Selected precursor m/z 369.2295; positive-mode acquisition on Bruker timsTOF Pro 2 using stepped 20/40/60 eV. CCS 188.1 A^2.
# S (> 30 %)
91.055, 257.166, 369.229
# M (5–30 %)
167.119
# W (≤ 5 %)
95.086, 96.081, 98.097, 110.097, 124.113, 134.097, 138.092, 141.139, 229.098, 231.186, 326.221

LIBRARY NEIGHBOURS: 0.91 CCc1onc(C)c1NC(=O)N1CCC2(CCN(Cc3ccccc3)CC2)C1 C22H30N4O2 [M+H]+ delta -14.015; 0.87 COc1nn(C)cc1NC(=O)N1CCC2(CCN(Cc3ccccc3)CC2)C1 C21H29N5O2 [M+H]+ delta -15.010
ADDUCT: [M+H]+
CANDIDATE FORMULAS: C19H33N2O3P (-1.8 ppm), C21H28N4O2 (+2.7 ppm), C11H26F2N10O2 (+3.8 ppm), C16H28F4N4O (+6.2 ppm); 38 CHNOPSFCl formulas within 10 ppm
FORMULA: C21H28N4O2
FRAGMENTS: 257.166 C16H21N2O+, 231.186 C15H23N2+, 167.119 C9H15N2O+, 91.055 C7H7+
DIAGNOSTIC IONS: 91.055 = benzyl/tropylium
SMILES: Cc1noc(C)c1NC(=O)N1CCC2(CCCN(Cc3ccccc3)C2)C1
